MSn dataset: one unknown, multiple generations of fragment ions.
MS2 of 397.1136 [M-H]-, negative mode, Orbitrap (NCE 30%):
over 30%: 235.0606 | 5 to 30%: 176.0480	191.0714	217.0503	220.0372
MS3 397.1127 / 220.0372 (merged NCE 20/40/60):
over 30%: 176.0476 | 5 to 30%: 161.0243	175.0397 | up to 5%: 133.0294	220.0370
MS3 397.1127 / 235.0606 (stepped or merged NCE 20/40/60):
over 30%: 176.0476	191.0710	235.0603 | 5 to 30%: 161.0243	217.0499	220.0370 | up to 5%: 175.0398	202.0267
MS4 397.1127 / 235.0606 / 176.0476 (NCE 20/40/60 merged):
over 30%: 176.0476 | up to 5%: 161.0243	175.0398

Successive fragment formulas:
C18H21O10-, minus C7H13O5 gives C11H8O5-
C18H21O10-, minus C6H10O5 gives C12H11O5-, minus C2H3O2 gives C10H8O3-
{"formula": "C18H22O10", "class": "Organooxygen compounds / Carbohydrates and carbohydrate conjugates", "smiles": "COc1c(OC2OC(CO)C(O)C(O)C2O)c(CCC(=O)O)cc2ccoc12", "name": "Cnidioside B"}
